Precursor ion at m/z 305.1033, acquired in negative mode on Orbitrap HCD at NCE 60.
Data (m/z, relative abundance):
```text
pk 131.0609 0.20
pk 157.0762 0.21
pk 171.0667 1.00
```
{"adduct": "[M-H]-", "formula": "C17H14N4O2", "smiles": "n1ccc(-c2cccnc2)nc1Nc1cc(C(=O)O)ccc1C"}
